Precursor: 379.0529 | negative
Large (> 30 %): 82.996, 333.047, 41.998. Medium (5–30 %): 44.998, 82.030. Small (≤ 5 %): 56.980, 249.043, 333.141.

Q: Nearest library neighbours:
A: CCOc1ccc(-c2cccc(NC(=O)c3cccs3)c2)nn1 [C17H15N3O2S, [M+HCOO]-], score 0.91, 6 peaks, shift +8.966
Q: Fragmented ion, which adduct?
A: [M+HCOO]-
Q: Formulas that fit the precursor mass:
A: C7H17ClFN6O2PS (+0.9 ppm), C16H15ClN2O2S (+1.3 ppm), C13H16ClFN2O3S (-2.2 ppm); 53 CHNOPSFCl formulas within 5 ppm
Q: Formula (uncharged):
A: C16H15ClN2O2S
Q: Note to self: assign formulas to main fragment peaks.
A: 333.047 C16H14ClN2O2S-; 82.996 C4H3S-; 82.030 C4H4NO-; 41.998 CNO-
Q: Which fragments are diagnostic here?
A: 41.998 = cyanate
Q: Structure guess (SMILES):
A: O=C(NCC1CC(=O)N(c2ccc(Cl)cc2)C1)c1cccs1
Q: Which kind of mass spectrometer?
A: Orbitrap ID-X, MSn scans merged into one pseudo-MS2
Q: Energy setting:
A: NCE 15/20/40/60 merged
